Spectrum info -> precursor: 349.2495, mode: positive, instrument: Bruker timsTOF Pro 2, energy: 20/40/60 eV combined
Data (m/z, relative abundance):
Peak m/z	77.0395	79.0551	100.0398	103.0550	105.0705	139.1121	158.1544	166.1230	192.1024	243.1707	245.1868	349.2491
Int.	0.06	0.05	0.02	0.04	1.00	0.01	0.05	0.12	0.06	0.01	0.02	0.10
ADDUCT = [M+H]+
FORMULA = C20H32N2O3
SMILES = Cc1ccc(CN(CCO)C(=O)NCC2CCOC2C(C)(C)C)cc1
